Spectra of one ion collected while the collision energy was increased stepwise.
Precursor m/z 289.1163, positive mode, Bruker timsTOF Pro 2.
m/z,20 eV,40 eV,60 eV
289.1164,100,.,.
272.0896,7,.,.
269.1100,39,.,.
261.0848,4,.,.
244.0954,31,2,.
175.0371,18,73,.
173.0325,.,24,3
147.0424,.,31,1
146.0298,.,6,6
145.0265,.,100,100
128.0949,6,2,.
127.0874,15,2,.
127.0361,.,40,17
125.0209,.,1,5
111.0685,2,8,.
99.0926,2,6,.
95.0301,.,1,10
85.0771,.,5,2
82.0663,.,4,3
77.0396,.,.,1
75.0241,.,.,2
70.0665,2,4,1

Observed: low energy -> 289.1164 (C13H16F3N2O2+) base peak; high energy -> 145.0265 (C7H4F3+) base peak.
Which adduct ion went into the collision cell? [M+H]+
Label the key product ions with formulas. 269.1100 C13H15F2N2O2+; 244.0954 C12H13F3NO+; 175.0371 C8H6F3O+; 147.0424 C7H6F3+; 145.0265 C7H4F3+; 127.0874 C6H11N2O+
Formula: C13H15F3N2O2
Tentative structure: NC1CCN(C(=O)COc2ccc(C(F)(F)F)cc2)C1
